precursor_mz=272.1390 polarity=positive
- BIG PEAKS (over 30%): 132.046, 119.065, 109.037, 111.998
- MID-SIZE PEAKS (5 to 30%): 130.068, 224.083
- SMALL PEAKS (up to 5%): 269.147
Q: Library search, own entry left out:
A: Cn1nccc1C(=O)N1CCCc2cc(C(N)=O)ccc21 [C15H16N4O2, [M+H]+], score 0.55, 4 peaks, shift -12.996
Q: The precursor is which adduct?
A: [M+H]+
Q: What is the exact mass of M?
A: 271.1321
Q: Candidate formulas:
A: C15H17N3O2 (-1.3 ppm), C8H17N9S (-3.8 ppm), C7H18FN5O5 (+9.3 ppm); 20 CHNOPSFCl formulas within 10 ppm
Q: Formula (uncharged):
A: C15H17N3O2
Q: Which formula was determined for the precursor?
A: C15H18N3O2+
Q: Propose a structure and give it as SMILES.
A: COC1Cc2ccccc2N(C(=O)c2ccnn2C)C1
Q: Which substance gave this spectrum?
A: 3-methoxy-1-(1-methyl-1H-pyrazole-5-carbonyl)-1,2,3,4-tetrahydroquinoline
Q: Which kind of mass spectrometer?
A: Bruker timsTOF Pro 2
Q: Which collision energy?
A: 40 eV
Q: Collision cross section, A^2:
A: 160.1
